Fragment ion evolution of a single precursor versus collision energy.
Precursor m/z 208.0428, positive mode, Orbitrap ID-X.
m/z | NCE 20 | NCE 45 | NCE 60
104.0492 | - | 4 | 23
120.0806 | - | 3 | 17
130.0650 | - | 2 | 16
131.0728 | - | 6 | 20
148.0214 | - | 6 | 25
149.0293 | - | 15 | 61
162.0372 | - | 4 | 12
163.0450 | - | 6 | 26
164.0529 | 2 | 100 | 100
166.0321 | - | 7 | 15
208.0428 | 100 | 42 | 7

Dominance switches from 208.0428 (C10H10NO2S+) to 164.0529 (C9H10NS+) across the collision energy range.
ADDUCT: [M+H]+
FORMULA: C10H9NO2S
SMILES: Cc1cc(C)c2cc(C(=O)O)sc2n1
